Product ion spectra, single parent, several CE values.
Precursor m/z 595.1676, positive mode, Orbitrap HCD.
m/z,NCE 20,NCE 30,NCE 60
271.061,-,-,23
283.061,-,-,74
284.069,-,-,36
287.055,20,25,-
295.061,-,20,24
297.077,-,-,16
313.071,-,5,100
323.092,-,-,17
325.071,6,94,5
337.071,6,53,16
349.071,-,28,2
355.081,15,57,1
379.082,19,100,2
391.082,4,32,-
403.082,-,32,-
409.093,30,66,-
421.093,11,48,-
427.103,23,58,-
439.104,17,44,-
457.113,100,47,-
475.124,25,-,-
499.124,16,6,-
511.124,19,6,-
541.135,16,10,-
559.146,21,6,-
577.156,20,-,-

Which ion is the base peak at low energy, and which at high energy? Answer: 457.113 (C23H21O10+) and 313.071 (C17H13O6+), respectively.
Question: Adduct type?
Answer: [M+H]+
Question: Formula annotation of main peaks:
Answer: 577.156 C27H29O14+; 559.146 C27H27O13+; 541.135 C27H25O12+; 511.124 C26H23O11+; 499.124 C25H23O11+; 475.124 C23H23O11+; 457.113 C23H21O10+; 439.104 C23H19O9+
Question: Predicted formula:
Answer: C27H30O15
Question: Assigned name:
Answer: Vicenin 2
Question: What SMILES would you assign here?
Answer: O=c1cc(-c2ccc(O)cc2)oc2c(C3OC(CO)C(O)C(O)C3O)c(O)c(C3OC(CO)C(O)C(O)C3O)c(O)c12
